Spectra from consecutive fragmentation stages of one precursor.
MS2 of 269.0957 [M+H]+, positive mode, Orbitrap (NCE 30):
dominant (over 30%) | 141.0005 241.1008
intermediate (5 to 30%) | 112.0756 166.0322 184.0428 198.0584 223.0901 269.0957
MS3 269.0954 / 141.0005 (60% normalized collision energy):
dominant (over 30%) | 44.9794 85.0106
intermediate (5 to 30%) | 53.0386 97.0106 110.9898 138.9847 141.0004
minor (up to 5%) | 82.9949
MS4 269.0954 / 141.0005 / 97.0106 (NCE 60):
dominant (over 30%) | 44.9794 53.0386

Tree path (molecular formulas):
C12H17N2O3S+, minus C6H12N2O gives C6H5O2S+, minus CO2 gives C5H5S+
Formula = C12H16N2O3S
Name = 3-[(2,2-dimethyl-3-oxopiperazin-1-yl)methyl]thiophene-2-carboxylic acid
Smiles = CC1(C)C(=O)NCCN1Cc1ccsc1C(=O)O
